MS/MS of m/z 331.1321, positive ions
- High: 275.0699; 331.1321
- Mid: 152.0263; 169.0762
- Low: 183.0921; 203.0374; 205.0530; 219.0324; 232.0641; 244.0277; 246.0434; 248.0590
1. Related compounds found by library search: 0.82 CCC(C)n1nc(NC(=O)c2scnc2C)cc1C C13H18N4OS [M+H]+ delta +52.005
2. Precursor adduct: [M+H]+
3. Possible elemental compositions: C17H19ClN4O (+0.3 ppm), C22H18O3 (-2.3 ppm), C11H20F2N2O7 (+2.9 ppm); 31 CHNOPSFCl formulas within 5 ppm
4. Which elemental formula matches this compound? C17H19ClN4O
5. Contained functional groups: benzene ring, pyrazole, aryl chloride
6. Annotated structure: c12nn(-c3ccccc3Cl)c(C)c1c(C)nnc2OCCCC
7. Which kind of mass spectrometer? Orbitrap ID-X
8. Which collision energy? merged NCE 20/45/60
